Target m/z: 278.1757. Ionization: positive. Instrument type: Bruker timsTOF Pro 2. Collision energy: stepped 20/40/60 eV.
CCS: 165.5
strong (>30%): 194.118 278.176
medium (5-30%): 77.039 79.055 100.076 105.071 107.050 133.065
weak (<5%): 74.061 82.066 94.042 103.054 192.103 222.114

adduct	[M+H]+
formula	C16H23NO3
smiles	C(Oc1ccccc1)C(O)CN1CCOCC1C1CC1
